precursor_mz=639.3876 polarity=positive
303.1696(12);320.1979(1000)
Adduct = [2M+H]+
Formula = C17H25N3O3
Smiles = C(=O)(NCCC)c1cccc(C(=O)N2CCCOC(CN)C2)c1
Instrument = Bruker timsTOF Pro 2
Collision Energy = 20 eV
Ccs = 240.9
